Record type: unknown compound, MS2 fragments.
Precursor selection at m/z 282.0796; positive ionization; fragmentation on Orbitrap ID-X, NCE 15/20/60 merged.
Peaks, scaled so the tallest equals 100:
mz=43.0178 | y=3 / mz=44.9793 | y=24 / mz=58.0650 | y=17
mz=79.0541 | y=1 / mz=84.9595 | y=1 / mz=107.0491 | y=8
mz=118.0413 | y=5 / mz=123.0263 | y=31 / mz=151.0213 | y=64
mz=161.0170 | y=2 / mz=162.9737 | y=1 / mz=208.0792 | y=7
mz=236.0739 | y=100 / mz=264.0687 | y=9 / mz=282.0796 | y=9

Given [M+H]+, one obtains M = 282.0796 - 1.0073 = 281.0723 Da.
Within 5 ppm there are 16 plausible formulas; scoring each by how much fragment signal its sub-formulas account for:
C7H14F3NO7 +0.3 ppm, 46%
C11H9F2N5O2 -0.4 ppm, 52%
C13H15NO4S +0.5 ppm, 98%
C11H17F2NOS2 +1.3 ppm, 34%
C7H16N5O3PS +4.2 ppm, 59%
Fragment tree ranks C13H15NO4S first (+0.5 ppm, RDBE 7).
Given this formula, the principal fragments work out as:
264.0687 C13H14NO3S+, loss of water (H2O)
236.0739 C12H14NO2S+, loss of formic acid (or H2O + CO) (CH2O2)
208.0792 C11H14NOS+, loss of C2H2O3
151.0213 C8H7OS+, loss of C5H9NO3
123.0263 C7H7S+, loss of C6H9NO4
118.0413 C8H6O+, loss of C5H10NO3S
107.0491 C7H7O+, loss of C6H9NO3S
58.0650 C3H8N+, loss of C10H8O4S
44.9793 CHS+, loss of C12H15NO4
Substructure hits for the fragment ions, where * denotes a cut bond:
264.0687 *C(=O)C(C)(C)NC(=O)C1CSc2ccccc2O1
236.0739 *C(C)(C)NC(=O)C1CSc2ccccc2O1
151.0213 *C1CSc2ccccc2O1
123.0263 *CSc1ccccc1*
The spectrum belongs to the C13H15NO4S compound CC(C)(NC(=O)C1CSc2ccccc2O1)C(=O)O.
